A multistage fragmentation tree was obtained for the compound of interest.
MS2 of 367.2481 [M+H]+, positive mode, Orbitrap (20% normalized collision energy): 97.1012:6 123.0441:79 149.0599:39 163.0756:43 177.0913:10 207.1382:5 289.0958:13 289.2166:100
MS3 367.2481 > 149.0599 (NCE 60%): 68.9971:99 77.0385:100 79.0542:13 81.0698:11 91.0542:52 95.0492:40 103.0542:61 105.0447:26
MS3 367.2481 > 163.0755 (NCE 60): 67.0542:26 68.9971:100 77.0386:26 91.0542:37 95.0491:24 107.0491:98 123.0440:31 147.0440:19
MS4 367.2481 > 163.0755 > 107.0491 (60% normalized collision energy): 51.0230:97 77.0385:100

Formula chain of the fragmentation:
C21H35O5+ -(C12H26O3)-> C9H9O2+
C21H35O5+ -(C11H24O3)-> C10H11O2+ -(C3H4O)-> C7H7O+
1. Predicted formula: C21H34O5
2. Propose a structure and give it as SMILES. O=C(C)OC(CCCCCCCCCC(C)O)Cc1cc(O)cc(O)c1
